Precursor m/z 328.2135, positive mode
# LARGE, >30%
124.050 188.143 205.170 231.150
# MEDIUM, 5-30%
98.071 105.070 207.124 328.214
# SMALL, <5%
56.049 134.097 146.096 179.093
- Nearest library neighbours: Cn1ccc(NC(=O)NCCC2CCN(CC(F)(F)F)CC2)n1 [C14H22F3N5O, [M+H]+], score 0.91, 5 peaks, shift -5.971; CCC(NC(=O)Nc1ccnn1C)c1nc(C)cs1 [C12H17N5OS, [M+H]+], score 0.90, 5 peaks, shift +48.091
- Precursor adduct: [M+H]+
- Monoisotopic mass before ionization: 327.2059
- Candidate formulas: C18H25N5O (+1.0 ppm), C10H29N7O3S (+2.9 ppm), C16H30N3O2P (-4.1 ppm); 9 CHNOPSFCl formulas within 5 ppm
- Which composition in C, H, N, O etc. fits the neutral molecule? C18H25N5O
- Neutral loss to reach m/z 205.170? C5H5N3O
- Can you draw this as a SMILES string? Cn1ccc(NC(=O)NC2CCN(CCc3ccccc3)CC2)n1
- Instrument: Orbitrap ID-X
- Energy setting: NCE 30
